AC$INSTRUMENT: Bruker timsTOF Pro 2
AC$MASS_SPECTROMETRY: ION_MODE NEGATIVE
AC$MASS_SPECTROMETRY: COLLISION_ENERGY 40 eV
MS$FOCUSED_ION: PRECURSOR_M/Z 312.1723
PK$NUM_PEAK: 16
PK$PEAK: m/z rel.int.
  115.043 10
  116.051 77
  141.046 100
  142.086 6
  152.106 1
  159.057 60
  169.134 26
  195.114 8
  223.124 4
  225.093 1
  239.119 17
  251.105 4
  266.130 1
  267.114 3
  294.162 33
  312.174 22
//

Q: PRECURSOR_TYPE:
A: [M-H]-
Q: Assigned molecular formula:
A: C18H23N3O2
Q: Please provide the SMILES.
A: CCNC(=O)C1(NC(=O)c2ccc3cc[nH]c3c2)CCCCC1
